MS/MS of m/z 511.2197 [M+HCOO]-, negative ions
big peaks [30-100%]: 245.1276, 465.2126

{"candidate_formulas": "C25H30N4O5 (-0.3 ppm), C26H26N8O (-3.1 ppm), C14H31F4N8O3P (+4.7 ppm); 93 CHNOPSFCl formulas within 5 ppm", "formula": "C25H30N4O5", "fragments": "465.2126 C25H29N4O5-", "class": "Organic acids and derivatives > Carboxylic acids and derivatives > Amino acids, peptides, and analogues", "groups": "amide, methoxy, benzene ring, pyrimidine", "smiles": "COc1cc2ncn(CC(=O)NC(C(=O)NCCc3ccccc3)C(C)C)c(=O)c2cc1OC", "instrument": "Orbitrap ID-X", "collision_energy": "20% (normalized)"}
